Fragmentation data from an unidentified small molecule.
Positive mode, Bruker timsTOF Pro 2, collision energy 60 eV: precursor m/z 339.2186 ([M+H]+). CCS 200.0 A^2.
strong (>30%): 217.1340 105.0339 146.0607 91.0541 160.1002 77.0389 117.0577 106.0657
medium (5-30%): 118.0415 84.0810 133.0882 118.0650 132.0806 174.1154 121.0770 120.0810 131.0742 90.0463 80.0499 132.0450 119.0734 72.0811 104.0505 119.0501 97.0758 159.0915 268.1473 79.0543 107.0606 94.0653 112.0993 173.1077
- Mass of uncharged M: 338.2107
- Any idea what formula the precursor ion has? C20H27N4O+
- Any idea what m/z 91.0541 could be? C7H7+
- Seeing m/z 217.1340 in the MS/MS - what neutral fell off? C7H10N2
- Molecular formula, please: C20H26N4O
- Compute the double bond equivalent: 10
- Which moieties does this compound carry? amide, tertiary amine, aniline nitrogen, benzene ring, pyridine, piperazine
- Assigned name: 4-(4-ethylpiperazin-1-yl)-N-[1-(pyridin-4-yl)ethyl]benzamide
- Can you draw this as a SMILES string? C(=O)(NC(C)c1ccncc1)c1ccc(N2CCN(CC)CC2)cc1
